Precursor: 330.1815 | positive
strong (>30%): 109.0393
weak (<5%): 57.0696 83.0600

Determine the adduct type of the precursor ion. [M+H]+
Which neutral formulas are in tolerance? C18H23N3O3 (+0.9 ppm), C12H29Cl2N5O (-2.1 ppm), C13H24ClN7O (+3.5 ppm), C15H30ClF2NS (-4.0 ppm); 18 CHNOPSFCl formulas within 5 ppm
Anyone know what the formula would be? C18H23N3O3
SMILES: O=C(O)C(CNC(=O)c1cnn(C(C)(C)C)c1C)c1ccccc1
Instrument: Orbitrap ID-X
Which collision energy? NCE 60
